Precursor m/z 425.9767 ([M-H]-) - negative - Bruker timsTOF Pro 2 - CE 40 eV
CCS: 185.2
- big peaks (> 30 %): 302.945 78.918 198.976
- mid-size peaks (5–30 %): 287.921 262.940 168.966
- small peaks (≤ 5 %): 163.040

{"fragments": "262.940 C8H8BrO3S-, 198.976 C8H8BrO-, 168.966 C7H6Br-, 78.918 Br-", "diagnostic_ions": "78.918 = bromide", "formula": "C15H14BrN3O5S", "groups": "methoxy; aniline nitrogen; sulfonamide; benzene ring; furan; aryl bromide", "smiles": "COc1cc(C)c(Br)cc1S(=O)(=O)Nc1nnc(-c2ccoc2C)o1"}
